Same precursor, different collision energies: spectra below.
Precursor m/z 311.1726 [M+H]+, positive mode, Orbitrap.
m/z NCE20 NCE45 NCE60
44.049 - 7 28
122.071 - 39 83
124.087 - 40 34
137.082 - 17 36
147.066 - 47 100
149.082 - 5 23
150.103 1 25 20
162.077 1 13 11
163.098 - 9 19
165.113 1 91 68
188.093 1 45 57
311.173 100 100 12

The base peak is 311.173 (C15H19N8+) when the collision energy is low and 147.066 (C7H7N4+) when it is high.
Q: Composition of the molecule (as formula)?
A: C15H18N8
Q: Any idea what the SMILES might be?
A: C1CN(c2ccc(N(C)C)nn2)CCN1c1nccnc1C#N
